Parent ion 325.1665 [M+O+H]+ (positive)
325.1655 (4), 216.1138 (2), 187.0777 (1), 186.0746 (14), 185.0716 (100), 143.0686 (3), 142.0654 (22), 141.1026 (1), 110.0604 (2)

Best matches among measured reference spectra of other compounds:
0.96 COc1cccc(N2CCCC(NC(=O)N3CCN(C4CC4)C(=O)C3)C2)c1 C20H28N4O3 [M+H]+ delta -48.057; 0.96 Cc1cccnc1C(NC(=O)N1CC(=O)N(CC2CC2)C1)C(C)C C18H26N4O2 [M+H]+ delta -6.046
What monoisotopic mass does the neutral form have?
308.1637
Formula:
C18H20N4O
From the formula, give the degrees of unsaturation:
11
What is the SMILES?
OCc1cc2ccccc2nc1N1CCC(n2ccnc2)CC1
MS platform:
Bruker timsTOF Pro 2
Which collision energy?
20 eV
Collision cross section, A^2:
170.8
